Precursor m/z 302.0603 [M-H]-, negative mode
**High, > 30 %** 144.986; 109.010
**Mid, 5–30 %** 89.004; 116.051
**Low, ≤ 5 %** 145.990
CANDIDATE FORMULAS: C13H15ClFNO4 (+0.7 ppm), C12H15FNO5P (+1.3 ppm), C15H6FN7 (+2.3 ppm), C9H8F3N7O2 (-5.2 ppm); 53 CHNOPSFCl formulas within 10 ppm
FORMULA: C13H15ClFNO4
FRAGMENTS: 144.986 C6H3ClFO-, 109.010 C6H2FO-, 89.004 C6HO-
SMILES: OC(=O)CCN(CC)C(=O)COc1ccc(F)c(Cl)c1
INSTRUMENT: Bruker timsTOF Pro 2
COLLISION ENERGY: 60 eV
CCS: 167.7
